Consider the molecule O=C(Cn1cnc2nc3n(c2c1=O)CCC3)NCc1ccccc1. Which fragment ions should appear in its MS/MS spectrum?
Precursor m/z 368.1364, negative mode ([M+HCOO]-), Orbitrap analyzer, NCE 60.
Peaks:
> 44.998 100
> 61.988 34
> 161.046 30 (C7H5N4O-)
> 175.061 26
> 189.077 11
